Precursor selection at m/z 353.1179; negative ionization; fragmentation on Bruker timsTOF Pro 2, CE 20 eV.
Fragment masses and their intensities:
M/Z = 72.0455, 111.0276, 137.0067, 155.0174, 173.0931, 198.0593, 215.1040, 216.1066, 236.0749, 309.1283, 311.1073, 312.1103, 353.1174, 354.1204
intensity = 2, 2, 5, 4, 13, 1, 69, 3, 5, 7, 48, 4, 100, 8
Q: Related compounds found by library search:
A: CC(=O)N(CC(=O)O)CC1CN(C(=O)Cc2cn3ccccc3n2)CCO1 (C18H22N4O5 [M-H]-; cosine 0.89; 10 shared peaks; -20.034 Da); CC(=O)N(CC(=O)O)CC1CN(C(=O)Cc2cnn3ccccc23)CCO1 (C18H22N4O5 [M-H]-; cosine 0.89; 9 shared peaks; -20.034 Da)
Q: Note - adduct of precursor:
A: [M-H]-
Q: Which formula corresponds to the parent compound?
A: C16H22N2O5S
Q: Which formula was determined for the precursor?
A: C16H21N2O5S-
Q: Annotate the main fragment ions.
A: 311.1073 C14H19N2O4S-, 215.1040 C9H15N2O4-, 173.0931 C7H13N2O3-
Q: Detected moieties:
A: carboxylic acid; amide; morpholine; thiophene
Q: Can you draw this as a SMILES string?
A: CC(=O)N(CC(=O)O)CC1CN(C(=O)Cc2ccc(C)s2)CCO1
Q: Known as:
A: 2-[N-({4-[2-(5-methylthiophen-2-yl)acetyl]morpholin-2-yl}methyl)acetamido]acetic acid
